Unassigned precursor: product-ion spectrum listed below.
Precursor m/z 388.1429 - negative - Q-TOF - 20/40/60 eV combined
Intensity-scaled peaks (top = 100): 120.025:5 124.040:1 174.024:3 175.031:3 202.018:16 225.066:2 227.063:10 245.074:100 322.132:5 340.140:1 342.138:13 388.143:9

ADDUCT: [M+HCOO]-
PRECURSOR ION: C18H19FN5O4-
FRAGMENTS: 342.138 C17H17FN5O2-; 245.074 C13H10FN2O2-; 227.063 C13H8FN2O-
FORMULA: C17H18FN5O2
RDBE: 11
SMILES: Cn1cnnc1CC1(O)CCCN(C(=O)c2ccc(F)c(C#N)c2)C1
NAME: 2-fluoro-5-{3-hydroxy-3-[(4-methyl-4H-1,2,4-triazol-3-yl)methyl]piperidine-1-carbonyl}benzonitrile
